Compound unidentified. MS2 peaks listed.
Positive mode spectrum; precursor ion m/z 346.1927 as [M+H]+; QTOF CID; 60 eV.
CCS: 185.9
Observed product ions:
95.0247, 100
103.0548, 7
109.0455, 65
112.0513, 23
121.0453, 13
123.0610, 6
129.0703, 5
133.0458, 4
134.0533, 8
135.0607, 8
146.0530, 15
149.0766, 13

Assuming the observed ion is [M+H]+, M is 346.1927 - 1.0073 = 345.1854 Da.
Of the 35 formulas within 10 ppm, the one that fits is C19H24FN3O2 (+0.5 ppm, RDBE 9).
The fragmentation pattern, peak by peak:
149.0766 C10H10F+, loss of C9H15N3O2
146.0530 C10H7F+, loss of C9H18N3O2
134.0533 C9H7F+, loss of C10H18N3O2
121.0453 C8H6F+, loss of C11H19N3O2
109.0455 C7H6F+, loss of C12H19N3O2; fluorobenzyl
The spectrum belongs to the C19H24FN3O2 compound CC(C)(C)n1cc(C(=O)NC2(c3cccc(F)c3)CCOCC2)cn1.
